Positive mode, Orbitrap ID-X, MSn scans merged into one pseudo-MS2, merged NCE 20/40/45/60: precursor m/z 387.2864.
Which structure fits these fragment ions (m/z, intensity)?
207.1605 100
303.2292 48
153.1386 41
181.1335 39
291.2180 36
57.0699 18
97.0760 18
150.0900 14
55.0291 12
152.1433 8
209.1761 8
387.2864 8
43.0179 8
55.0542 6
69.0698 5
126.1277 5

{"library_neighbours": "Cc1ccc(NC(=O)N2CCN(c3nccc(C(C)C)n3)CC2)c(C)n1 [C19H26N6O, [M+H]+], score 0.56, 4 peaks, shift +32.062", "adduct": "[M+H]+", "neutral_mass": "386.2794", "candidate_formulas": "C21H34N6O (-0.7 ppm), C13H36ClFN10 (-1.5 ppm), C26H36F2 (+1.6 ppm), C20H38N2O5 (+2.7 ppm), C20H38F4O2 (-4.3 ppm); 10 CHNOPSFCl formulas within 5 ppm", "formula": "C21H34N6O", "fragments": "303.2292 C16H27N6+, 291.2180 C16H27N4O+, 207.1605 C11H19N4+", "smiles": "Cc1cc(C)n(Cc2nnc(N3CCC(C(C)(C)C)C3)n2CC2CCCO2)n1"}
